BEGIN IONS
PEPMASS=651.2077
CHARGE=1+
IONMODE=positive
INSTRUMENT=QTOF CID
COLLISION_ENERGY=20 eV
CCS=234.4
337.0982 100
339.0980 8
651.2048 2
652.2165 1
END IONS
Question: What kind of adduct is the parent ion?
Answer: [2M+Na]+
Question: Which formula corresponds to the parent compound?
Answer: C17H18N2O2S
Question: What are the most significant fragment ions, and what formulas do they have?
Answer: 337.0982 C17H18N2NaO2S+
Question: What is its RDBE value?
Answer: 10
